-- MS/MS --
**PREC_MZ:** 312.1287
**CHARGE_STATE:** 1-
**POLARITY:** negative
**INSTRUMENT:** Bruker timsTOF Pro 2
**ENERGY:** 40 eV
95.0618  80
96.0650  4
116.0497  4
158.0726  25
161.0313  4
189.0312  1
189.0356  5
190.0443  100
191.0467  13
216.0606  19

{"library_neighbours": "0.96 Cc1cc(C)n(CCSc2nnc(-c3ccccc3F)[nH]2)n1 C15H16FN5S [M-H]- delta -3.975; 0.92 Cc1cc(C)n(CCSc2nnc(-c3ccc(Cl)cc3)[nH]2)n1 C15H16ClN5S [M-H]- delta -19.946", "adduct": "[M-H]-", "formula": "C16H19N5S", "smiles": "c1cc(-c2nnc(SCCn3nc(C)cc3C)[nH]2)ccc1C", "name": "3-{[2-(3,5-dimethyl-1H-pyrazol-1-yl)ethyl]sulfanyl}-5-(4-methylphenyl)-4H-1,2,4-triazole"}
